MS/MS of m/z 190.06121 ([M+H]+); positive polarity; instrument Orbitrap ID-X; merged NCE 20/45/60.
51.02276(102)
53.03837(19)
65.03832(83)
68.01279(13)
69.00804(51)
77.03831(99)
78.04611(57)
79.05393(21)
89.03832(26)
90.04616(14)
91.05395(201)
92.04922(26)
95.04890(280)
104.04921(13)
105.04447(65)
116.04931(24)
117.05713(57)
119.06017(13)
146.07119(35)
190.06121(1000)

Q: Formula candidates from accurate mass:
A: C9H7N3O2 (+0.6 ppm), C6H11ClF3N (+3.8 ppm), C4H10F3N3S (-4.3 ppm)
Q: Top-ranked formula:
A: C9H7N3O2
Q: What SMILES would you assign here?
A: O=C(O)c1cnnn1-c1ccccc1
